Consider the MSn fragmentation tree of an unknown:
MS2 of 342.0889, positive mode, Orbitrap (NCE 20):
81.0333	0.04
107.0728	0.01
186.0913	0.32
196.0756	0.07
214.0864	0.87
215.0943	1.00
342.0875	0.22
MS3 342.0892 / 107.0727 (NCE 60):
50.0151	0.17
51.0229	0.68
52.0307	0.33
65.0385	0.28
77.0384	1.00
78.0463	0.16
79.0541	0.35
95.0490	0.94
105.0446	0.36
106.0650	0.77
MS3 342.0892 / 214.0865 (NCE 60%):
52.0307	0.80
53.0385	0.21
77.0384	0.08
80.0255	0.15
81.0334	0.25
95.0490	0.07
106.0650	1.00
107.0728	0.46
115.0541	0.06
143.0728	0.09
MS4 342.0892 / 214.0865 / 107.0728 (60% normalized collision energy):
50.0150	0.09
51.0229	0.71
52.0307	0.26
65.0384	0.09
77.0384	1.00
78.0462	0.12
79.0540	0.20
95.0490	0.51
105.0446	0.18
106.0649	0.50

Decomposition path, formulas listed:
C19H17ClNO3+, minus C12H8ClO3 gives C7H9N+
C19H17ClNO3+, minus C6H5ClO gives C13H12NO2+, minus C6H3O2 gives C7H9N+
1. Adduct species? [M+H]+
2. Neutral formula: C19H16ClNO3
3. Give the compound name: 5-((2-Chlorophenoxy)methyl)-N-methyl-N-phenylfuran-2-carboxamide
4. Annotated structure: CN(C(=O)c1ccc(COc2ccccc2Cl)o1)c1ccccc1
